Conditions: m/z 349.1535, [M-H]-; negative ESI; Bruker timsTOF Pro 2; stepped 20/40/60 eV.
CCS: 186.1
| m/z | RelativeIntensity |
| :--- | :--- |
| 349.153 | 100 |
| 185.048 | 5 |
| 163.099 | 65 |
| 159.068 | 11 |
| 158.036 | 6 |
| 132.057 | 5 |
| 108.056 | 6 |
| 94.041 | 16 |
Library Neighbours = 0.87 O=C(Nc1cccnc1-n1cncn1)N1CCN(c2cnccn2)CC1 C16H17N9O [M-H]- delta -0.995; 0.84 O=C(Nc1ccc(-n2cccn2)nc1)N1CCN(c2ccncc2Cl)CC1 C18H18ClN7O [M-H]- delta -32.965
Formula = C17H18N8O
Rdbe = 13
Smiles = O=C(Nc1cccnc1-n1cccn1)N1CCN(c2cnccn2)CC1
